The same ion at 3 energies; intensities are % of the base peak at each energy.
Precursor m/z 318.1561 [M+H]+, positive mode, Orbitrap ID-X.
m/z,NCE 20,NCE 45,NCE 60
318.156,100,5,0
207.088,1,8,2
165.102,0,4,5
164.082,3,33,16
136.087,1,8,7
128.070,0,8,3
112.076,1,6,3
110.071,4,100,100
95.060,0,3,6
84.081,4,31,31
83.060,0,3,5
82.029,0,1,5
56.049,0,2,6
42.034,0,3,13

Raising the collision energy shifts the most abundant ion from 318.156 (C15H20N5O3+) to 110.071 (C5H8N3+).
fragments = 164.082 C8H10N3O+, 110.071 C5H8N3+, 84.081 C5H10N+, 42.034 C2H4N+
formula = C15H19N5O3
smiles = Cn1cc(N2CCC(N3C(=O)C4CCCCN4C3=O)C2=O)cn1
